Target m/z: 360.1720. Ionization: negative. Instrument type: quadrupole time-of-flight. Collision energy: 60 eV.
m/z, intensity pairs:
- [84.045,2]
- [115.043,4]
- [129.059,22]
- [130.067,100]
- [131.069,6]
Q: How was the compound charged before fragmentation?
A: [M-H]-
Q: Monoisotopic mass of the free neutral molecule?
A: 361.1790
Q: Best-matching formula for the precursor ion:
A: C22H22N3O2-
Q: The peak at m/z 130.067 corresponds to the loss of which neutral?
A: C13H14N2O2
Q: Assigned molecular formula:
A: C22H23N3O2
Q: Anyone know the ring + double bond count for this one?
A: 13
Q: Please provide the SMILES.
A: Cc1ccc2[nH]c(C(=O)NC(C)c3cccc(N4CCCC4=O)c3)cc2c1
